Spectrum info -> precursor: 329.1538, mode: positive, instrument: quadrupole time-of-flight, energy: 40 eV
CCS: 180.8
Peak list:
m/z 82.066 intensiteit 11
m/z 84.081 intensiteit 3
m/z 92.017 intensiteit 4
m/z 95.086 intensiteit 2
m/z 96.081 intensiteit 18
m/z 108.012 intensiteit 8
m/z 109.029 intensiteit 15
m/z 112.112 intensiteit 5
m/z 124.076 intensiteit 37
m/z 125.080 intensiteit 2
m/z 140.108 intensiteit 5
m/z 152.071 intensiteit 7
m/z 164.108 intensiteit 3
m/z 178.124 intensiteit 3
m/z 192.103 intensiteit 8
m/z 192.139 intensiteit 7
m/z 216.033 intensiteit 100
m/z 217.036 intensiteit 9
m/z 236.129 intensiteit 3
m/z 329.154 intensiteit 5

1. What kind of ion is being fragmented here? [M+H]+
2. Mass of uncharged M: 328.1457
3. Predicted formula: C15H24N2O4S
4. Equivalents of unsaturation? 5
5. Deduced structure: CCC1CCCN(C(=O)c2cc(S(=O)(=O)N(C)C)oc2C)C1
